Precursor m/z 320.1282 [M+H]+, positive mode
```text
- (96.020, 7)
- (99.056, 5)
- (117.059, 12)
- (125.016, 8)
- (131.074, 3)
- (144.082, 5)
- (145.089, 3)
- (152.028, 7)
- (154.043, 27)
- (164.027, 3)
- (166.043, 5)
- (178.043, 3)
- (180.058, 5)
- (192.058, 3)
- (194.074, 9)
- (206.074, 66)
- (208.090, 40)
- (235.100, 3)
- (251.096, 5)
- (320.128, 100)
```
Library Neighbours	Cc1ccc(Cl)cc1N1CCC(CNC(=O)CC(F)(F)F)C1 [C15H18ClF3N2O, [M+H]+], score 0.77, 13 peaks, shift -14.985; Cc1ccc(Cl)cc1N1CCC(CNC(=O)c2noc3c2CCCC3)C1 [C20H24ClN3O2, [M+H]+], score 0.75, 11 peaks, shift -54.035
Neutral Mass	319.1200
Candidate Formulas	C20H17NO3 (+0.3 ppm), C15H18ClN5O (+2.9 ppm), C14H18N5O2P (+3.5 ppm), C11H23ClFNO6 (+3.5 ppm), C11H24Cl2FN3O2 (-6.4 ppm); 48 CHNOPSFCl formulas within 10 ppm
Formula	C15H18ClN5O
Precursor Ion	C15H19ClN5O+
Smiles	Cc1ccc(Cl)cc1N1CCC(CNC(=O)c2c[nH]nn2)C1
Instrument	Bruker timsTOF Pro 2
Collision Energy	stepped 20/40/60 eV
Ccs	175.3
